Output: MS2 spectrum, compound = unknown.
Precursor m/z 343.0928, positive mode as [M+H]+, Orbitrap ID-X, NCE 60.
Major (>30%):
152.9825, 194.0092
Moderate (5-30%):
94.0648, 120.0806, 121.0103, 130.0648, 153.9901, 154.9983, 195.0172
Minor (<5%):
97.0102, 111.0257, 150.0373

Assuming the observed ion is [M+H]+, M is 343.0928 - 1.0073 = 342.0855 Da.
Within 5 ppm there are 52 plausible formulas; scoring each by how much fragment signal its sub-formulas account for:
C8H16F2N8OS2 -0.4 ppm, 95%
C18H18N2OS2 -1.6 ppm, 100%
C14H15FN2O7 -2.4 ppm, 91%
C11H15FN8S2 +3.0 ppm, 100%
C12H15ClN6O4 +3.5 ppm, 91%
The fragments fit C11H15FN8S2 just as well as C18H18N2OS2, but the true formula is C18H18N2OS2 (-1.6 ppm, RDBE 11).
Assign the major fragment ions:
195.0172 C9H9NS2+, loss of C9H10NO
194.0092 C9H8NS2+, loss of C9H11NO
130.0648 C9H8N+, loss of C9H11NOS2
120.0806 C8H10N+, loss of C10H9NOS2
94.0648 C6H8N+, loss of C12H11NOS2
Bond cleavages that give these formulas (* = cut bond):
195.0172 *Cc1sc(C)nc1-c1cccs1
194.0092 *Cc1sc(C)nc1-c1cccs1
120.0806 *Nc1ccccc1CC
94.0648 *Nc1ccccc1*
Compound: CCc1ccccc1NC(=O)Cc1sc(C)nc1-c1cccs1; Formula: C18H18N2OS2
